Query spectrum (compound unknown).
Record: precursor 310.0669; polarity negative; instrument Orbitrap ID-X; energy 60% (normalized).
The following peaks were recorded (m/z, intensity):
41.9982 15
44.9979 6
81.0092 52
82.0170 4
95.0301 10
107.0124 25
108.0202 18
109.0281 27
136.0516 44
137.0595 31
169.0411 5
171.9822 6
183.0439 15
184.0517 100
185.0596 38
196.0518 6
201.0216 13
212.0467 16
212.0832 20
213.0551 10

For [M-H]- the neutral molecule weighs 310.0669 + 1.0073 = 311.0742.
Within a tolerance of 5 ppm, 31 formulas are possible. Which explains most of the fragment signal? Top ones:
C13H14FN3O3S +0.6 ppm, 100%
C8H15ClFN7OS +3.3 ppm, 97%
C16H13N3O2S +4.3 ppm, 96%
Scoring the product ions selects C13H14FN3O3S (mass error +0.6 ppm, RDBE 8).
Explaining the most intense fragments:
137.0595 C6H7N3O-, loss of C7H6FO2S
136.0516 C6H6N3O-, loss of C7H7FO2S
109.0281 C4H3N3O-, loss of C9H10FO2S
108.0202 C4H2N3O-, loss of C9H11FO2S
107.0124 C4HN3O-, loss of C9H12FO2S
Candidate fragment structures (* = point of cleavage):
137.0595 *Nc1cnc(OCC)nc1
136.0516 *Nc1cnc(OCC)nc1
109.0281 *Nc1cnc(O*)nc1
108.0202 *Nc1cnc(O*)nc1
Structure: CCOc1ncc(NS(=O)(=O)Cc2ccccc2F)cn1 (C13H14FN3O3S).
Some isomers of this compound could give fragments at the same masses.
